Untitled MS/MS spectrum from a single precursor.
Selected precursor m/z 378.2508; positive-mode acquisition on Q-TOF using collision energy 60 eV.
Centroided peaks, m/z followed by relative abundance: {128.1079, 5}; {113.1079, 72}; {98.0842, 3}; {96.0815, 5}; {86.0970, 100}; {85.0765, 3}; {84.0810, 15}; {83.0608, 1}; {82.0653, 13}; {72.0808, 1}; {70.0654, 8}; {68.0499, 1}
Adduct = [M+H]+
Formula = C19H31N5O3
Smiles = CC(=O)NC(CC(C)C)C(=O)N1CCCN(Cc2noc(C3CC3)n2)CC1
